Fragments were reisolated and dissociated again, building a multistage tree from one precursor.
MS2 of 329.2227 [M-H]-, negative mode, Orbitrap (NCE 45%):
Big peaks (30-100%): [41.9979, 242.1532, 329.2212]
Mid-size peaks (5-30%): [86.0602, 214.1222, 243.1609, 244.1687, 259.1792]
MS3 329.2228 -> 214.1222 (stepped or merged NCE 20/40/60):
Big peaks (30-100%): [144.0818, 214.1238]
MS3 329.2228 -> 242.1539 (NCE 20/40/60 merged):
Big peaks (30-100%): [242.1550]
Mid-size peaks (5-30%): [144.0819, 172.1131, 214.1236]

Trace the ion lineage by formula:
C20H29N2O2- -(C6H13NO)-> C14H16NO-
C20H29N2O2- -(C4H9NO)-> C16H20NO-
formula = C20H30N2O2
smiles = CC(C)NC(=O)C1(c2ccc(NC(=O)C(C)C)cc2)CCCCC1
